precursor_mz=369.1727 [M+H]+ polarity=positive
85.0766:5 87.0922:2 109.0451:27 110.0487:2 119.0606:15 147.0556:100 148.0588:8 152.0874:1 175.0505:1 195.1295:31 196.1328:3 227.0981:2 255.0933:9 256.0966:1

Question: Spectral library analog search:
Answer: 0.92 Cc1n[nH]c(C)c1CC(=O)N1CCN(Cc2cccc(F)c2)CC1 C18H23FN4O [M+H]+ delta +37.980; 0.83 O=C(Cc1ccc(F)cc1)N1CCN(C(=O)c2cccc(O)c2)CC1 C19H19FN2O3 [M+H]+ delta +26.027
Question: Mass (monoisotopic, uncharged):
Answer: 368.1649
Question: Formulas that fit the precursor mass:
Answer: C13H21FN10S (-0.3 ppm), C15H24F4N4S (-1.0 ppm), C20H21FN4O2 (+1.5 ppm), C16H17FN10 (+8.8 ppm); 72 CHNOPSFCl formulas within 10 ppm
Question: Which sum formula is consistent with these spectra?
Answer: C20H21FN4O2
Question: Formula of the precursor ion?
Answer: C20H22FN4O2+
Question: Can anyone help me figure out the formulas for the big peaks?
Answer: 195.1295 C11H16FN2+; 147.0556 C8H7N2O+; 109.0451 C7H6F+
Question: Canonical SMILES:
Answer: c12ccccc1n(CC(=O)N1CCN(Cc3cccc(F)c3)CC1)c(=O)[nH]2
Question: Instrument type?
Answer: Bruker timsTOF Pro 2
Question: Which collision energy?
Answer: 40 eV
Question: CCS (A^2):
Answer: 183.4
